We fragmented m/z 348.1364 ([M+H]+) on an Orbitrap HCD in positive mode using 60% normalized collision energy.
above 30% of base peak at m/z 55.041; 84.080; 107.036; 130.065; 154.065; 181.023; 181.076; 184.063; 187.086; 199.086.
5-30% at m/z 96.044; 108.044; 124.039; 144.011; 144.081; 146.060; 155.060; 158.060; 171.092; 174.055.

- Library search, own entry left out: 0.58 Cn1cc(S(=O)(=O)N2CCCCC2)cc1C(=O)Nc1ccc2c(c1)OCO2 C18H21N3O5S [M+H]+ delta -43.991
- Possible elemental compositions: C10H15F6N7 (-0.5 ppm), C10H18FN9O2S (+0.9 ppm), C13H25F3NO2PS (-1.3 ppm), C12H28Cl2N3O2P (-1.4 ppm), C17H21N3O3S (-3.6 ppm); 35 CHNOPSFCl formulas within 5 ppm
- Write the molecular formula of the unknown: C17H21N3O3S
- IHD? 9
- Substructures: amide; sulfonamide; benzene ring; piperidine
- Give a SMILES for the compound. Cn1cc(S(=O)(=O)N2CCCCC2)cc1C(=O)Nc1ccccc1
- Best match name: 1-METHYL-N-PHENYL-4-(PIPERIDINE-1-SULFONYL)-1H-PYRROLE-2-CARBOXAMIDE
